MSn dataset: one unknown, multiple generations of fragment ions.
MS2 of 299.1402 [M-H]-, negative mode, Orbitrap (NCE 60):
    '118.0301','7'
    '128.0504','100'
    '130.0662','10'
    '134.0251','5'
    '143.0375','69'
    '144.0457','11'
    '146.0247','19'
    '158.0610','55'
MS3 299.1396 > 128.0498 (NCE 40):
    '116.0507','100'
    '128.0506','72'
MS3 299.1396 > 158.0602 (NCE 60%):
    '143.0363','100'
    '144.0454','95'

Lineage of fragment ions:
C17H19N2O3- -(C8H13NO3)-> C9H6N-
C17H19N2O3- -(C7H11NO2)-> C10H8NO-
formula	C17H20N2O3
smiles	COc1ccc2nccc(C(=O)NCC3CCOCC3)c2c1
